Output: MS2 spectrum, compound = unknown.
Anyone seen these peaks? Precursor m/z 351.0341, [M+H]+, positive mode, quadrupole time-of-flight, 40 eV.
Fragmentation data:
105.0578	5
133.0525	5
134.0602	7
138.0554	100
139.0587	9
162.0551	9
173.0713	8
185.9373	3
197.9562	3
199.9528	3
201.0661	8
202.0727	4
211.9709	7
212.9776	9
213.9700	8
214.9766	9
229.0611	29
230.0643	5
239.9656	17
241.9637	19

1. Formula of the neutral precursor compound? C15H15BrN2O3
2. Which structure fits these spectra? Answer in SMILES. CC(C)c1cc(C(=O)N2CCOc3c(Br)cccc32)no1
3. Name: 8-bromo-4-[5-(propan-2-yl)-1,2-oxazole-3-carbonyl]-3,4-dihydro-2H-1,4-benzoxazine
